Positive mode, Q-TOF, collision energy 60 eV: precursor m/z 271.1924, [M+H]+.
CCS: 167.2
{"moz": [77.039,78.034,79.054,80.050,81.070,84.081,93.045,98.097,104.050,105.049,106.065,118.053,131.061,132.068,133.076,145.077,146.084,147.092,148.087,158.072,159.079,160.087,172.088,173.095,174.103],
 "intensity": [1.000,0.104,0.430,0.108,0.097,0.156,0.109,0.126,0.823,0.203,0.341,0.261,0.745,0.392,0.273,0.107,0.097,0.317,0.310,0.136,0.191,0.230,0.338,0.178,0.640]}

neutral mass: 270.1844
precursor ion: C16H23N4+
formula: C16H22N4
rdbe: 8
groups: tertiary amine, aniline nitrogen, nitrile, pyridine, piperidine, piperazine
smiles: Cc1cc(C)c(C#N)c(N2CCN3CCCCC3C2)n1
